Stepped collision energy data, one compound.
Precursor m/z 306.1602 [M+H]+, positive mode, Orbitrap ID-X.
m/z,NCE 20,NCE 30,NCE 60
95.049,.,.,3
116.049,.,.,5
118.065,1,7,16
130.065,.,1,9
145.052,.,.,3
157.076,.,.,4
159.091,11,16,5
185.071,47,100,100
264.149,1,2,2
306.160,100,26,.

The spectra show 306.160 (C19H20N3O+) as the strongest signal at low energy, with 185.071 (C11H9N2O+) taking its place at high energy.
Write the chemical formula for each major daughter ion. 185.071 C11H9N2O+, 159.091 C10H11N2+, 118.065 C8H8N+. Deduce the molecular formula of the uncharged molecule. C19H19N3O. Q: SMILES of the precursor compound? CCc1ccccc1NC(=O)c1cnn(-c2ccccc2)c1C.
